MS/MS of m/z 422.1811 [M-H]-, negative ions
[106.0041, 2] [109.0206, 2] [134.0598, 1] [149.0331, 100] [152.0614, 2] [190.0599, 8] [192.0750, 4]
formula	C20H24F3N5O2
fragments	192.0750 C7H9F3N3-, 190.0599 C7H7F3N3-, 149.0331 C5H4F3N2-
smiles	CN(Cc1cn(C)nc1C(F)(F)F)C(=O)NC1CCCN(C(=O)c2ccccc2)C1
name	1-(1-benzoylpiperidin-3-yl)-3-methyl-3-{[1-methyl-3-(trifluoromethyl)-1H-pyrazol-4-yl]methyl}urea
instrument	Bruker timsTOF Pro 2
collision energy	40 eV
ccs	193.3
